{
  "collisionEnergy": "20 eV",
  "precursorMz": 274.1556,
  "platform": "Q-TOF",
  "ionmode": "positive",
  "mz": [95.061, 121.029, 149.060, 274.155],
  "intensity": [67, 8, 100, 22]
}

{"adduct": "[M+H]+", "candidate_formulas": "C8H19N9S (-0.3 ppm), C12H20FN3O3 (-2.0 ppm), C15H19N3O2 (+2.2 ppm), C9H21F2N3O4 (-6.2 ppm), C8H16FN9O (+7.8 ppm); 12 CHNOPSFCl formulas within 10 ppm", "formula": "C15H19N3O2", "fragments": "149.060 C9H9O2+, 121.029 C7H5O2+, 95.061 C5H7N2+", "groups": "amide; benzene ring; imidazole", "smiles": "c1cc(OCC)ccc1C(=O)N(C)Cc1nccn1C"}
